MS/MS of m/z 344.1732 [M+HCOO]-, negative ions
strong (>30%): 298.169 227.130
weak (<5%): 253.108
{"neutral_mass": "299.1746", "candidate_formulas": "C16H21N5O (+1.3 ppm), C12H26FNO6 (+1.9 ppm), C15H25NO5 (+5.8 ppm), C13H27F2NO2S (+6.5 ppm); 17 CHNOPSFCl formulas within 10 ppm", "formula": "C16H21N5O", "fragments": "298.169 C16H20N5O-, 253.108 C14H13N4O-, 227.130 C13H15N4-", "smiles": "CCNC(=O)NC1CCc2nnc(Cc3ccccc3)n2C1", "instrument": "Bruker timsTOF Pro 2", "collision_energy": "20 eV", "ccs": "186.3"}
